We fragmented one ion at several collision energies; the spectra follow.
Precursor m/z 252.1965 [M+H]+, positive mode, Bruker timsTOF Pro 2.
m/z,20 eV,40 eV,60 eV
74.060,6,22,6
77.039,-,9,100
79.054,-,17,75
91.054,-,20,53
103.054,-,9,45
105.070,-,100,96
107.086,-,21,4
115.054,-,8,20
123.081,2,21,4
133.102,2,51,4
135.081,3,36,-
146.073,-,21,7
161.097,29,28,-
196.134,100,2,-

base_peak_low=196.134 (C11H18NO2+); base_peak_high=77.039 (C6H5+)
Fragments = 196.134 C11H18NO2+; 161.097 C11H13O+; 146.073 C10H10O+; 135.081 C9H11O+; 133.102 C10H13+; 123.081 C8H11O+; 115.054 C9H7+; 107.086 C8H11+
Formula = C15H25NO2
Name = 1-(tert-butylamino)-3-(3,4-dimethylphenoxy)propan-2-ol
Smiles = Cc1ccc(OCC(O)CNC(C)(C)C)cc1C
